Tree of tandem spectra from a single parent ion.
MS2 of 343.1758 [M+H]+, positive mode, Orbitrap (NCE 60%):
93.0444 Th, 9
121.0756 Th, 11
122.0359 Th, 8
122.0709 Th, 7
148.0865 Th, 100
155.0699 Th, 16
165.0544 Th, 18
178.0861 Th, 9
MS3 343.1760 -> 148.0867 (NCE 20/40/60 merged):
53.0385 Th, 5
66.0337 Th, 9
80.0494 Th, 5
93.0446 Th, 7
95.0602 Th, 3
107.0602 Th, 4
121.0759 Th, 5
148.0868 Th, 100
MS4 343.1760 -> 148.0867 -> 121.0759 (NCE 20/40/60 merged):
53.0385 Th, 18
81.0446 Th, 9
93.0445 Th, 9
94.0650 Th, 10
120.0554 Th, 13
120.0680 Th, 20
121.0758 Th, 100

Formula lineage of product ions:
C18H23N4O3+ -(C10H13NO3)-> C8H10N3+ -(CHN)-> C7H9N2+
Formula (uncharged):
C18H22N4O3
Top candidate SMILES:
COc1cc(OC)cc(C(=O)N(C)C2CN(c3ccc(C)nn3)C2)c1
